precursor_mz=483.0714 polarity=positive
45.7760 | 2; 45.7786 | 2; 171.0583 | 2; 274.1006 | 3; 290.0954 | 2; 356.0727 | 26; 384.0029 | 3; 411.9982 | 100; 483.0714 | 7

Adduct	[M+H]+
Candidate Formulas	C20H20ClFN4O3S2 (-1.7 ppm), C17H11F4N8O3P (+2.8 ppm), C22H23ClO6S2 (+3.5 ppm), C18H13F3N6O5S (+4.4 ppm), C15H18Cl2F2N8O2S (+4.7 ppm); 262 CHNOPSFCl formulas within 5 ppm
Formula	C20H20ClFN4O3S2
Neutral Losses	C4H9N (pyrrolidine) to 411.9982
Smiles	Cc1csc(-c2cc(S(=O)(=O)Nc3cc(F)ccc3Cl)cn2CC(=O)N2CCCC2)n1
Instrument	Orbitrap ID-X
Collision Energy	NCE 20%
